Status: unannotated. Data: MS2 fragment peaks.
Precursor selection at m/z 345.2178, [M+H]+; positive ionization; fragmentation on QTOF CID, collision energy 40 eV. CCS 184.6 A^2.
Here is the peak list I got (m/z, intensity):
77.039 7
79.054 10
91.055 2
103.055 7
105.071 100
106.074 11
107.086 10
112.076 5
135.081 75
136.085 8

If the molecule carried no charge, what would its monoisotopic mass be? 344.2100
Report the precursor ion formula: C20H29N2O3+
Which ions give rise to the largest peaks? 135.081 C9H11O+; 105.071 C8H9+; 79.054 C6H7+
Identify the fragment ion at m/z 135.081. C9H11O+
The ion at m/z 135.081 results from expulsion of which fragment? C11H18N2O2
Which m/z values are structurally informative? 91.055 = benzyl/tropylium; 77.039 = phenyl
Identify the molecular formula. C20H28N2O3
Compute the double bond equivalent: 8
What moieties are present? amide; methoxy; benzene ring; piperidine
Structure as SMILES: COc1ccc(C)cc1CN(C)C(=O)C1CCN(C(=O)C2CC2)CC1
